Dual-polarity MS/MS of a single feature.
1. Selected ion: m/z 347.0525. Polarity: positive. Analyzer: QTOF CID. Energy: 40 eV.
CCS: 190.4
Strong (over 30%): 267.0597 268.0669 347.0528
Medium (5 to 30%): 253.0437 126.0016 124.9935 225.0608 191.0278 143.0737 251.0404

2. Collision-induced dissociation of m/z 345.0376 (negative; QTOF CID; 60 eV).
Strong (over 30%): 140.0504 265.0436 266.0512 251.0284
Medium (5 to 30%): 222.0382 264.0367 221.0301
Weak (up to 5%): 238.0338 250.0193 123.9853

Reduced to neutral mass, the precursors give 346.0452 from 347.0525 as [M+H]+; 346.0449 from 345.0376 as [M-H]-.
formula: C16H14N2O3S2
fragments: from the [M-H]- precursor, 266.0512 C15H10N2OS-, 265.0436 C15H9N2OS-, 251.0284 C14H7N2OS-, 238.0338 C14H8NOS-
smiles: CC(=Cc1ccc(S(C)(=O)=O)cc1)c1nc2sccc2c(=O)[nH]1
